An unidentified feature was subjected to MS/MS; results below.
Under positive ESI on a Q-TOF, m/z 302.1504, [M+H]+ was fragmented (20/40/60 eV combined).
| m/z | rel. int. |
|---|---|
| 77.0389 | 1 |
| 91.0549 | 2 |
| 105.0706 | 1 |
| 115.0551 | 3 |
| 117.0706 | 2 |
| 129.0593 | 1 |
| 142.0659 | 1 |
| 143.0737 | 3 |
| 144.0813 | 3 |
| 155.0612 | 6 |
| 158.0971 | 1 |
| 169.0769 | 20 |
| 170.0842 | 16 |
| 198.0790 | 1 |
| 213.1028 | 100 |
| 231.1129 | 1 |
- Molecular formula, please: C16H19N3O3
- Identify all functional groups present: ester; amide; benzene ring; pyrazole
- Report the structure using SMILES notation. Cc1cc(C)cc(-n2nc(C(=O)OC(C)C(N)=O)cc2C)c1
